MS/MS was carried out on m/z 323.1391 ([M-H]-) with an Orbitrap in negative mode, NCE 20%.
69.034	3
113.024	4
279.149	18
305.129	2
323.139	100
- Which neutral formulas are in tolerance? C14H29ClN2S2 (+0.9 ppm), C7H20F4N8S (-1.2 ppm), C12H17FN8O2 (+1.6 ppm), C19H20N2O3 (-3.1 ppm); 21 CHNOPSFCl formulas within 5 ppm
- What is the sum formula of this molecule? C19H20N2O3
- Fragmentation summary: 279.149 C18H19N2O-, 113.024 C5H5O3-, 69.034 C4H5O-
- Observed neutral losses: CO2 (carbon dioxide) to 279.149
- SMILES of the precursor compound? CCn1c2ccccc2c2cc(NC(=O)CCCC(=O)O)ccc21
